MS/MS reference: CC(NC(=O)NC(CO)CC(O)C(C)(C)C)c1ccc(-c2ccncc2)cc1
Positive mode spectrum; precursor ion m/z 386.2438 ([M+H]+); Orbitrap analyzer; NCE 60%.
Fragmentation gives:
LARGE (above 30% of base peak) at m/z 225.1024.
MEDIUM (5-30%) at m/z 182.0967 155.0729 183.1044 182.0831 184.0995 210.0788 181.0761.
SMALL (below 5%) at m/z 199.1228 156.0806.
